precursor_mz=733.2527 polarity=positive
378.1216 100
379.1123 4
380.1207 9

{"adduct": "[2M+Na]+", "formula": "C14H21N5O4S", "instrument": "Bruker timsTOF Pro 2", "collision_energy": "20 eV", "ccs": "255.4"}
